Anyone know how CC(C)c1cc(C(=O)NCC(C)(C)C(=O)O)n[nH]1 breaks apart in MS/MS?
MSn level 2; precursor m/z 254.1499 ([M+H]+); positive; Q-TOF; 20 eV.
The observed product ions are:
<pre>
> 137.0717	85%
> 155.0825	2%
> 166.0983	54%
> 190.1348	2%
> 191.1191	6%
> 208.1452	100%
> 236.1400	64%
> 254.1507	3%
</pre>
